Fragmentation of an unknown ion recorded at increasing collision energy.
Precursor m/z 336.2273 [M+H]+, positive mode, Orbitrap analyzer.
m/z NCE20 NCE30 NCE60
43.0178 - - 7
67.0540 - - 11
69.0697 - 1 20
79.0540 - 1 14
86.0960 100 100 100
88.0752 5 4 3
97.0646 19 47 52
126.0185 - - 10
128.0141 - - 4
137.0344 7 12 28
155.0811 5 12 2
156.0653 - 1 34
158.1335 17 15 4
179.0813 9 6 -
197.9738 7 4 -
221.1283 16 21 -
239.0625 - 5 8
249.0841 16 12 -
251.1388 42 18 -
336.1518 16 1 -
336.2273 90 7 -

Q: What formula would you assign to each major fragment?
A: 251.1388 C13H19N2O3+; 221.1283 C12H17N2O2+; 155.0811 C7H11N2O2+; 137.0344 C6H5N2O2+; 97.0646 C6H9O+; 86.0960 C5H12N+; 79.0540 C6H7+; 69.0697 C5H9+
Q: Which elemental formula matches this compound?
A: C18H29N3O3
Q: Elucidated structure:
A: CC(C)c1cc(C(=O)NCC2(N3CCCCC3)CCOCC2)no1
